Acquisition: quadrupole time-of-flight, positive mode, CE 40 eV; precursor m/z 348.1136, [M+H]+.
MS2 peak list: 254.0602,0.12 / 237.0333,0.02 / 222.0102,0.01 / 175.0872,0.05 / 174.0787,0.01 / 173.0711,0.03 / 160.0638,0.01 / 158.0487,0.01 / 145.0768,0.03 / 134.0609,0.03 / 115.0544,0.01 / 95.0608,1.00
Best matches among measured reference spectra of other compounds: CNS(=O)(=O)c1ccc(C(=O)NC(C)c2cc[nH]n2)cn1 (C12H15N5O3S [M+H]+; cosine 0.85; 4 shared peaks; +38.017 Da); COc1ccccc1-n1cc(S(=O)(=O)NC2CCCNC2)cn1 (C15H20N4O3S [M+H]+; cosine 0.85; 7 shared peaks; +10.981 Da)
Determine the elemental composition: C15H17N5O3S
Assigned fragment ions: 254.0602 C10H12N3O3S+; 175.0872 C10H11N2O+; 95.0608 C5H7N2+
SMILES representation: c1cnc(C(C)NS(=O)(=O)c2cnn(-c3ccccc3OC)c2)[nH]1
